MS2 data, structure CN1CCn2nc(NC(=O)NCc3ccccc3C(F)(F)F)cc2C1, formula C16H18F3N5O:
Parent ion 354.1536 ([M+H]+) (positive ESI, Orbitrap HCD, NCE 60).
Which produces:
56.049=3 C3H6N+
58.065=19
70.065=10
96.044=9
96.055=4
109.045=9
109.063=2
110.071=6
122.035=11
135.044=7 C6H5N3O+
136.052=4 C6H6N3O+
137.040=7
140.045=32
153.113=3
159.042=100
179.093=22
